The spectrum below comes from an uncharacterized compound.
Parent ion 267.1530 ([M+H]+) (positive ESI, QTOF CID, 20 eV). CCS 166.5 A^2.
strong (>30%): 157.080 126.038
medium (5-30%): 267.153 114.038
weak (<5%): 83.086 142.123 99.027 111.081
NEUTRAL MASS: 266.1453
FORMULA: C14H22N2OS
RDBE: 5
GROUPS: amide; thiazole
SMILES: CCc1cnc(CN(C)C(=O)CC2CCCC2)s1
